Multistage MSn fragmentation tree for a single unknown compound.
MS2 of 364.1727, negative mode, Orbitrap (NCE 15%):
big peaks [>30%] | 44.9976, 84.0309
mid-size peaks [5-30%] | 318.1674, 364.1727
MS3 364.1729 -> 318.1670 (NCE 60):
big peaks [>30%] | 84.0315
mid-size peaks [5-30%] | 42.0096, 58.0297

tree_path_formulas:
C15H22N7O4- -(CH2O2)-> C14H20N7O2-
1. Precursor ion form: [M+HCOO]-
2. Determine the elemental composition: C14H21N7O2
3. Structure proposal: CC(C)(C)NC(=O)COc1ccc(CNn2nnnc2N)cc1
